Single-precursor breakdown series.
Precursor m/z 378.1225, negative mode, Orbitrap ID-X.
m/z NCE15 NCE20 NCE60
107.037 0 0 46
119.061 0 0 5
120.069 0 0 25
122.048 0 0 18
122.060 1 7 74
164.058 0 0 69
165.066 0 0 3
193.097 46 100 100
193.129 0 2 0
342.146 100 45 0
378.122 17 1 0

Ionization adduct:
[M+Cl]-
Note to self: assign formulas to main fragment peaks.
342.146 C18H20N3O4-; 122.060 C7H8NO-; 120.069 C7H8N2-
Elemental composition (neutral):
C18H21N3O4
Identify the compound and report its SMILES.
CCOC(=O)c1cc(NC(=O)Nc2cccc(OC)c2)c(C)nc1C
